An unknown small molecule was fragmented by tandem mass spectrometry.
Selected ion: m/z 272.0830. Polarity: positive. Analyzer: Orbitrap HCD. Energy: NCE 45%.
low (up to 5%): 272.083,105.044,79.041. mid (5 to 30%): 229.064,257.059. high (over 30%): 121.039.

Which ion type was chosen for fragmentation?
[M+H]+
Formula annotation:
C14H10FN3O2
Proposed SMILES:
COc1cccc(-c2nc(-c3ccncc3)no2)c1F
